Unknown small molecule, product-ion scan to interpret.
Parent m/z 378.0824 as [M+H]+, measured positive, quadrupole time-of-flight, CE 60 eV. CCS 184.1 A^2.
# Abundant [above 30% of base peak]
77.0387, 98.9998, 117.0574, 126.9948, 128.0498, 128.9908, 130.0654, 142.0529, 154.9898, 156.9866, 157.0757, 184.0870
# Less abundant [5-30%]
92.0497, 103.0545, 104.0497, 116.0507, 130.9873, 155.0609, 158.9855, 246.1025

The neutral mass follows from [M+H]+ as 378.0824 - 1.0073 = 377.0751 Da.
Mass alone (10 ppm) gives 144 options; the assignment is C18H14ClF2N3O2, error +2.3 ppm, RDBE 12.
What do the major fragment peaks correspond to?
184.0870 C11H10N3+, loss of C7H5ClF2O2
157.0757 C10H9N2+, loss of C8H6ClF2NO2
154.9898 C7H4ClO2+, loss of C11H11F2N3
128.0498 C9H6N+, loss of C9H9ClF2N2O2
126.9948 C6H4ClO+, loss of C12H11F2N3O
98.9998 C5H4Cl+, loss of C13H11F2N3O2
77.0387 C6H5+, loss of C12H10ClF2N3O2; phenyl
Structure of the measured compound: 5-chloro-2-(difluoromethoxy)-N-(4-methyl-1-phenyl-1H-pyrazol-3-yl)benzamide, C18H14ClF2N3O2, Cc1cn(-c2ccccc2)nc1NC(=O)c1cc(Cl)ccc1OC(F)F.
